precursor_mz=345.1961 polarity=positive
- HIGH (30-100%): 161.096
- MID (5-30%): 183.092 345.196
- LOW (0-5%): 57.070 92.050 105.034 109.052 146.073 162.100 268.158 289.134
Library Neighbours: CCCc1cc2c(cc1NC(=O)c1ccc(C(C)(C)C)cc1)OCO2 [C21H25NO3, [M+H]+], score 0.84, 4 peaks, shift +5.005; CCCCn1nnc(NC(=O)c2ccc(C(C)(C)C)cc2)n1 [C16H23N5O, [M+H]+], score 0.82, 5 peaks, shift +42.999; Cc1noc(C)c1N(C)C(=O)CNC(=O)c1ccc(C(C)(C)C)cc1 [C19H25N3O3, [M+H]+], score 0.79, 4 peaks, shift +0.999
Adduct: [M+H]+
Neutral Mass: 344.1889
Formula: C23H24N2O
Fragments: 268.158 C17H20N2O+; 183.092 C12H11N2+; 161.096 C11H13O+; 57.070 C4H9+
Diagnostic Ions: 105.034 = benzoyl, 57.070 = butyl cation
Rdbe: 13
Smiles: CC(C)(C)c1ccc(C(=O)Nc2ccc(Nc3ccccc3)cc2)cc1
Instrument: Orbitrap ID-X
Collision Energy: 45% (normalized)
